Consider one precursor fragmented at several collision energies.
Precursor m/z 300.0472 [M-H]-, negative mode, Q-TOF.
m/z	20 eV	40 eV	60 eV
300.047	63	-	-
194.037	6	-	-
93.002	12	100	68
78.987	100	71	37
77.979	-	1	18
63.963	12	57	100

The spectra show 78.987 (CH3O2S-) as the strongest signal at low energy, with 63.963 (O2S-) taking its place at high energy.
- Main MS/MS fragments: 93.002 C2H5O2S-; 78.987 CH3O2S-; 77.979 CH2O2S-; 63.963 O2S-
- Molecular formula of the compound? C13H16ClNO3S
- Give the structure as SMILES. CS(=O)(=O)CCNC(=O)C1(c2cccc(Cl)c2)CC1
